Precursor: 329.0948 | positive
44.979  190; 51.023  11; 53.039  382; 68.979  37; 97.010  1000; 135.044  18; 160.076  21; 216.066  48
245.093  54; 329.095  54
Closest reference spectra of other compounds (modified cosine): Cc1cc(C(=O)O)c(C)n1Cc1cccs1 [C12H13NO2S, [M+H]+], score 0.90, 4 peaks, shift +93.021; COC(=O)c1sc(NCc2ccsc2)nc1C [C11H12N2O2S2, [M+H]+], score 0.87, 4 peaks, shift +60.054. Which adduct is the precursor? [M+H]+. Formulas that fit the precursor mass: C11H17N6O2PS (+1.2 ppm), C17H16N2O3S (-2.0 ppm), C11H21ClN2O5S (+4.7 ppm); 43 CHNOPSFCl formulas within 5 ppm. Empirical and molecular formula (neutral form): C17H16N2O3S. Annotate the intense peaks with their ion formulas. 245.093 C13H13N2O3+, 216.066 C12H10NO3+, 97.010 C5H5S+. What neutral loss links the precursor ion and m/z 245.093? C4H4S. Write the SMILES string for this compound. COc1ccc(-c2cc(CC(=O)NCc3cccs3)no2)cc1. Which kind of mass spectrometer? Orbitrap ID-X, MSn scans merged into one pseudo-MS2. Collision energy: merged NCE 15/20/40/60.
